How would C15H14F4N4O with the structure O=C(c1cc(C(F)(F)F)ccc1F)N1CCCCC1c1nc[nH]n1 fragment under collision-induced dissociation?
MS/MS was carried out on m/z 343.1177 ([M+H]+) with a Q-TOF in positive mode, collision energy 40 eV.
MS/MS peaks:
m/z:
84.0814 108.0562 124.0875 136.0873 163.0168 191.0121
Abundance:
4 4 3 21 4 100
label:
[C5H10N+] [C5H6N3+] [C6H10N3+] [C7H10N3+] [C7H3F4+] [C8H3F4O+]
CCS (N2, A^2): 176.4
